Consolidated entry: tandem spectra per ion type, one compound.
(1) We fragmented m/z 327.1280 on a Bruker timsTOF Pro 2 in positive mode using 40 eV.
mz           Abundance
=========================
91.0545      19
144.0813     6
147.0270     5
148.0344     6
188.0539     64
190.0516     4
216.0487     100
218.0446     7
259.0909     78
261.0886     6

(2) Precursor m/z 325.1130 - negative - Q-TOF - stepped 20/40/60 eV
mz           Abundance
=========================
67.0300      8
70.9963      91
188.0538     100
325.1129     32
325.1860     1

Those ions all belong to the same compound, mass 326.1207 from 327.1280 as [M+H]+, 326.1203 from 325.1130 as [M-H]-.
{"formula": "C17H18N4OS", "fragments": "from the [M+H]+ precursor, 259.0909 C14H15N2OS+; 216.0487 C12H10NOS+; 188.0539 C11H10NS+; 91.0545 C7H7+", "smiles": "Cc1nc(Cc2ccccc2)sc1C(=O)NCCn1ccnc1", "name": "2-benzyl-N-[2-(1H-imidazol-1-yl)ethyl]-4-methyl-1,3-thiazole-5-carboxamide"}
